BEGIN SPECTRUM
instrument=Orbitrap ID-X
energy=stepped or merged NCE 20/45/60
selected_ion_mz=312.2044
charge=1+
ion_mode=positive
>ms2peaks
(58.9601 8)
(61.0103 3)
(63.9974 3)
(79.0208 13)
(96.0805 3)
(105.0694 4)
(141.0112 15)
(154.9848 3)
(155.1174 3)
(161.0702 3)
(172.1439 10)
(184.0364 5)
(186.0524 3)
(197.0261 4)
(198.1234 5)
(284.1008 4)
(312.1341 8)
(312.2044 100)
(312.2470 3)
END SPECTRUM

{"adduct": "[M+Na]+", "neutral_mass": "289.2154", "candidate_formulas": "C17H27N3O (-0.8 ppm), C10H24FN9 (+4.5 ppm), C14H28FN3O2 (-4.8 ppm)", "formula": "C17H27N3O", "smiles": "CN(CC1CCCCC1)C(=O)Cn1cc(C2CCC2)cn1"}
